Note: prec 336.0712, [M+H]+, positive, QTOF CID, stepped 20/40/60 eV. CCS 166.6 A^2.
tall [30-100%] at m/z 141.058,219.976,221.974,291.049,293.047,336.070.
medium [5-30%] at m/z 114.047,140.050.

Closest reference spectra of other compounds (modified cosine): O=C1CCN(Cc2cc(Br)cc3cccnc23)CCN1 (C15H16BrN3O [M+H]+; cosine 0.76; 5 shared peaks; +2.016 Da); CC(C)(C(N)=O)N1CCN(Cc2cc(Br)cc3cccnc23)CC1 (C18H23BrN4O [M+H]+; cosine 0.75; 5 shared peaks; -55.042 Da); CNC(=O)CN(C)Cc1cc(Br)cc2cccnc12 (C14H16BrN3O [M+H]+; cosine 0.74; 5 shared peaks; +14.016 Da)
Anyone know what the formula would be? C15H18BrN3O
Connectivity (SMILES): CCC(C)(NCc1cc(Br)cc2cccnc12)C(N)=O
